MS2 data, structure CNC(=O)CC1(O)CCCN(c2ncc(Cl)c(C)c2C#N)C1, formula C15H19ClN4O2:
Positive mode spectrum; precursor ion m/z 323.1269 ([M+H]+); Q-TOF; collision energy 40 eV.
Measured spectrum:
**high, 30-100%** 246.0800 [C13H13ClN3+]
**mid, 5-30%** 138.0920 [C8H12NO+]	180.0333 [C8H7ClN3+]	231.0572
**low, 0-5%** 79.0546 [C6H7+]	81.0702 [C6H9+]	110.0968 [C7H12N+]	168.0333 [C7H7ClN3+]
CCS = 172.4
